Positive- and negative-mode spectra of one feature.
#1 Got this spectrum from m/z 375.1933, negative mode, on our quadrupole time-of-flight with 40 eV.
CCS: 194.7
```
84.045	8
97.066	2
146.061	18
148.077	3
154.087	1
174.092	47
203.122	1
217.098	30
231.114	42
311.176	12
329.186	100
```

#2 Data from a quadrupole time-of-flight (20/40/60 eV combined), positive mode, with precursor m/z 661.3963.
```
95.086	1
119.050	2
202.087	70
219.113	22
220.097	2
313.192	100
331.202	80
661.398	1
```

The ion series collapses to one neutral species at 330.1951 from 375.1933 as [M+HCOO]-, 330.1945 from 661.3963 as [2M+H]+.
FORMULA: C19H26N2O3
FRAGMENTS: from the [M+HCOO]- precursor, 329.186 C19H25N2O3-, 231.114 C13H15N2O2-, 217.098 C12H13N2O2-, 174.092 C11H12NO-, 146.061 C9H8NO-
SMILES: O=C(NCC1(O)CCCCC1)c1cccc(CN2CCCC2=O)c1
